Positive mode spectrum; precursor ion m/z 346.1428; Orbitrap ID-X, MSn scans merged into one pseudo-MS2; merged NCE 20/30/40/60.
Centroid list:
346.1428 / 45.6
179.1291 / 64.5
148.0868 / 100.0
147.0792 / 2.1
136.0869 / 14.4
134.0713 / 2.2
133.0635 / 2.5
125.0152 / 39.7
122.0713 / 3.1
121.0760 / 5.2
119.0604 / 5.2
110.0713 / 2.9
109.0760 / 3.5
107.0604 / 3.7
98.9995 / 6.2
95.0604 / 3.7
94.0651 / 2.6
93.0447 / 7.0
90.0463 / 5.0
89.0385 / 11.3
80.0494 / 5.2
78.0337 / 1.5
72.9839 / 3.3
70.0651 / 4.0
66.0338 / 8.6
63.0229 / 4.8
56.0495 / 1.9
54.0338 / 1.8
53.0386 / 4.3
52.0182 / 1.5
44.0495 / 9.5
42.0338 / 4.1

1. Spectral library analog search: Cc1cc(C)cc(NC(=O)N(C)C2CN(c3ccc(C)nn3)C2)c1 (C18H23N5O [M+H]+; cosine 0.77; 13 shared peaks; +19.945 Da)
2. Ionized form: [M+H]+
3. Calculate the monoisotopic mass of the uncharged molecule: 345.1356
4. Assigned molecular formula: C17H20ClN5O
5. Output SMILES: Cc1ccc(N2CC(N(C)C(=O)NCc3ccc(Cl)cc3)C2)nn1
6. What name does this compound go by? 1-[(4-chlorophenyl)methyl]-3-methyl-3-[1-(6-methylpyridazin-3-yl)azetidin-3-yl]urea
